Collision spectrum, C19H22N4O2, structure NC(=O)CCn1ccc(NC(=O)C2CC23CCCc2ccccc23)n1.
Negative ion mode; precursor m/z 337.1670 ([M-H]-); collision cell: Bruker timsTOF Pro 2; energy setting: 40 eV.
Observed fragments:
below 5%: 301.1687	181.0646 [C13H9O-]	134.0351 [C6H4N3O-]. 5-30%: 124.0505 [C5H6N3O-]	136.0513 [C6H6N3O-]	155.0859 [C12H11-]. above 30% of base peak: 82.0413 [C3H4N3-]	266.1303 [C16H16N3O-]	157.1019 [C12H13-]	183.0809 [C13H11O-]	108.0205 [C4H2N3O-].
CCS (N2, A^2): 189.9
